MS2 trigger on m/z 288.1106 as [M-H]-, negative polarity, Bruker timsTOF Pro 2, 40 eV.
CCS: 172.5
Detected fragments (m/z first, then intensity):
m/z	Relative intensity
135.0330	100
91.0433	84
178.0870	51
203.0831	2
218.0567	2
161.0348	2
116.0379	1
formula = C13H15N5O3
groups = ester, amide, benzene ring
smiles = CCCOC(=O)c1ccc(NC(=O)Cn2cnnn2)cc1
